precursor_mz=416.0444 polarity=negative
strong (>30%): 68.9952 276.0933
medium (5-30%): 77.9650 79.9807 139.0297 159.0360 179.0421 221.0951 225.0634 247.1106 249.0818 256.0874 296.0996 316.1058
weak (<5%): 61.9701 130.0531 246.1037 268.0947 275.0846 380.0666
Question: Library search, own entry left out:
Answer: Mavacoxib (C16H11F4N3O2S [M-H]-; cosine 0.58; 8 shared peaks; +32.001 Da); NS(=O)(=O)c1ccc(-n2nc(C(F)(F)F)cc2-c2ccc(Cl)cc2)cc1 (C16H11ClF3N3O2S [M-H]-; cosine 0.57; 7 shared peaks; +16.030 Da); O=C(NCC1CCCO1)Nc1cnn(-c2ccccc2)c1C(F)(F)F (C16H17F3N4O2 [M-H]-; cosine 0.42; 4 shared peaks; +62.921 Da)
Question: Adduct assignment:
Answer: [M+Cl]-
Question: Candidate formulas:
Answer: C15H17ClN5O3P (-2.0 ppm), C17H14F3N3O2S (-2.3 ppm), C16H12N7O3P (+2.8 ppm); 84 CHNOPSFCl formulas within 5 ppm
Question: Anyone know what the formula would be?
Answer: C17H14F3N3O2S
Question: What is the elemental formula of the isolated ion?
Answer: C17H14ClF3N3O2S-
Question: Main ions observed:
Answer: 380.0666 C17H13F3N3O2S-; 225.0634 C11H8F3N2-; 79.9807 H2NO2S-; 77.9650 NO2S-; 68.9952 CF3-; 61.9701 NOS-
Question: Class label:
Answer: Organoheterocyclic compounds > Azoles > Pyrazoles
Question: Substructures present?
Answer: sulfonamide, benzene ring, pyrazole, trifluoromethyl
Question: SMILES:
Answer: c1(C(F)(F)F)cc(-c2ccc(C)cc2)n(-c2ccc(S(N)(=O)=O)cc2)n1
Question: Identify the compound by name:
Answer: celecoxib
Question: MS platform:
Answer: Orbitrap ID-X
Question: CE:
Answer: NCE 60%
